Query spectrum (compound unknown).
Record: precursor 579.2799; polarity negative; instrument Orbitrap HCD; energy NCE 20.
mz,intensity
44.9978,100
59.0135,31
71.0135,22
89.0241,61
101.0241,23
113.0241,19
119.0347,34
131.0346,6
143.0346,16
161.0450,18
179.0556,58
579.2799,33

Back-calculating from [M+HCOO]-, 579.2799 - 44.9982 yields a neutral mass of 534.2817 Da.
Tolerance 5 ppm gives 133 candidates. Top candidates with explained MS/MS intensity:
C28H37F3N4O3 -0.1 ppm, 100%
C24H42F4O8 +0.2 ppm, 100%
C26H34N10O3 +0.3 ppm, 100%
C29H42O9 -2.2 ppm, 100%
Tie-break: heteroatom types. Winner C29H42O9 (-2.2 ppm, RDBE 9); runner-up C24H42F4O8 needs more element kinds.
Key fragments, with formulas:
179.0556 C6H11O6-, loss of C24H32O5
119.0347 C4H7O4-, loss of C26H36O7
89.0241 C3H5O3-, loss of C27H38O8
59.0135 C2H3O2-, loss of C28H40O9; acetate or sugar cross-ring ion
44.9978 CHO2-, loss of C29H42O9
Explained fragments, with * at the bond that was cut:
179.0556 *OC1OC(CO)C(O)C(O)C1O
119.0347 *OC(CO)C(O)C(*)O
The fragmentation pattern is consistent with CC12CCC(OC3OC(CO)C(O)C(O)C3O)CC1=CCC1C2CCC2(C)C(C3=CC(=O)OC3)CCC12O, formula C29H42O9.
Molecule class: Lipids and lipid-like molecules > Steroids and steroid derivatives > Steroidal glycosides
